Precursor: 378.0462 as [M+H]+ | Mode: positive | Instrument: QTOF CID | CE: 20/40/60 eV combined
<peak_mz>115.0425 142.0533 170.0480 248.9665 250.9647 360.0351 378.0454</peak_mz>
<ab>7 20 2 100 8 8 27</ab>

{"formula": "C16H16BrN3O3", "fragments": "360.0351 C16H15BrN3O2+; 248.9665 C10H6BrN2O+; 142.0533 C9H6N2+", "smiles": "O=C(O)C1CCCN(C(=O)c2ccn(-c3cccc(Br)c3)n2)C1"}
